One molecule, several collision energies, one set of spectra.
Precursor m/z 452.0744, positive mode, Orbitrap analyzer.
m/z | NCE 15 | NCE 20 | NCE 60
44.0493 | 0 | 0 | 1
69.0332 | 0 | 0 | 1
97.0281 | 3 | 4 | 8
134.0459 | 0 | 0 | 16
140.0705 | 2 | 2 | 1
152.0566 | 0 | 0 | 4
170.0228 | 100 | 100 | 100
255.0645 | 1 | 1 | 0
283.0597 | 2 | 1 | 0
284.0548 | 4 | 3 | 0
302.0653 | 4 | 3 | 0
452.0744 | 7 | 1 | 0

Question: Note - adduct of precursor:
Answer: [M+H]+
Question: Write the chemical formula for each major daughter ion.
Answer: 170.0228 C5H5ClN5+, 134.0459 C5H4N5+
Question: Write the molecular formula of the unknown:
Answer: C13H18ClN7O7S
Question: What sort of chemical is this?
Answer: Purine nucleosides
Question: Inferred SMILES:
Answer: CC(N)C(=O)NS(=O)(=O)OCC1OC(n2cnc3c(N)nc(Cl)nc32)C(O)C1O
Question: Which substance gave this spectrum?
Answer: Ascamycin
